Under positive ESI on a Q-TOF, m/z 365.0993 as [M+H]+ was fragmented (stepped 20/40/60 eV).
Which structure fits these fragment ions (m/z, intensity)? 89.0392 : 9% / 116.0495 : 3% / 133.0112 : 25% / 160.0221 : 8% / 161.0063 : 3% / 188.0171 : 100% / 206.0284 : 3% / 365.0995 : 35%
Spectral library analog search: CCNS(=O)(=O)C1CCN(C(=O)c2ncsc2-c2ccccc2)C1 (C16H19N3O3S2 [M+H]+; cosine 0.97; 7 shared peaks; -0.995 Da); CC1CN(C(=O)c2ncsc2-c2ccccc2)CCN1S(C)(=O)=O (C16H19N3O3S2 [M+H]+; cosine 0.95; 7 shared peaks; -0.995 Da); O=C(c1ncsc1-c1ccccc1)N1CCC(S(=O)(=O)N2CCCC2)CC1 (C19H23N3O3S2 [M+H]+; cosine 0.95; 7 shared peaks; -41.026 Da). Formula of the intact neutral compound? C17H20N2O3S2. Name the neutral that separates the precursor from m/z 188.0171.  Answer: C7H15NO2S. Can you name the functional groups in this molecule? amide; sulfone; benzene ring; piperidine; thiazole. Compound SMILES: CCS(=O)(=O)C1CCN(C(=O)c2ncsc2-c2ccccc2)CC1. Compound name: 4-(ethanesulfonyl)-1-(5-phenyl-1,3-thiazole-4-carbonyl)piperidine.
